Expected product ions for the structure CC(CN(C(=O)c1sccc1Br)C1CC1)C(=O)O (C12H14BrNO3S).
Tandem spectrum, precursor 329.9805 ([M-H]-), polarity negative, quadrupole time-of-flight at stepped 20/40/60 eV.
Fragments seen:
[160.9061:100]|[78.9183:23]|[243.9433:13]|[243.9375:5]
Collision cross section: 186.9
